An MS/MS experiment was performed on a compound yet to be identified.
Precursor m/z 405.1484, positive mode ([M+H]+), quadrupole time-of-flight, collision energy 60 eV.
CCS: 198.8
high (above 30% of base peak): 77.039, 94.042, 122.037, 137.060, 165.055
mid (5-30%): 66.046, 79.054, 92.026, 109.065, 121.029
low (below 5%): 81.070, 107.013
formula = C20H24N2O5S
smiles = N1(S(=O)(=O)c2ccc(C)cc2)CCN(C(=O)c2ccc(OC)c(OC)c2)CC1
